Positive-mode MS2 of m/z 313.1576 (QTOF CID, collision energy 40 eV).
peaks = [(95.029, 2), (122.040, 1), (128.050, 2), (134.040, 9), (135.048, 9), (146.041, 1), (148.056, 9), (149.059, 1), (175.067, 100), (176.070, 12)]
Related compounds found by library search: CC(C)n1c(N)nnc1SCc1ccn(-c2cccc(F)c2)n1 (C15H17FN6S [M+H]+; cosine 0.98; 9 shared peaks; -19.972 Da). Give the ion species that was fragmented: [M+H]+. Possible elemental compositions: C16H17FN6 (+1.4 ppm), C12H22F2N2O5 (+2.1 ppm), C15H22ClFN4 (-4.4 ppm), C11H23F2N4O2P (-7.5 ppm); 35 CHNOPSFCl formulas within 10 ppm. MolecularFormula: C16H17FN6. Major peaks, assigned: 175.067 C10H8FN2+. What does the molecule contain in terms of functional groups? secondary amine; benzene ring; pyrazole; aryl fluoride. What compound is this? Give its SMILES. Fc1cccc(-n2ccc(CNC3CCc4ncnn4C3)n2)c1.
